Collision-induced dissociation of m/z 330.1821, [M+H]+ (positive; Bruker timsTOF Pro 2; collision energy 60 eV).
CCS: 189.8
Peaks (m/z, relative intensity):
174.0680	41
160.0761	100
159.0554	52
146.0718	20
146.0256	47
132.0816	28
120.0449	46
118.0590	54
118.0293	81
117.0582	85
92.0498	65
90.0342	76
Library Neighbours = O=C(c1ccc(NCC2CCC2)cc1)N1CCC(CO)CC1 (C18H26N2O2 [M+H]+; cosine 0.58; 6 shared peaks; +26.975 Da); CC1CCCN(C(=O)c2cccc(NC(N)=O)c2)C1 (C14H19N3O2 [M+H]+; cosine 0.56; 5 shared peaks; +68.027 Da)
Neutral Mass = 329.1739
Formula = C18H23N3O3
Fragments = 160.0761 C10H10NO+, 118.0293 C7H4NO+, 90.0342 C6H4N+
Groups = amide; benzene ring
Name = 2-(cyclopentyloxy)-N-[3-(5-methyl-1,3,4-oxadiazol-2-yl)phenyl]butanamide
Smiles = CCC(OC1CCCC1)C(=O)Nc1cccc(-c2nnc(C)o2)c1
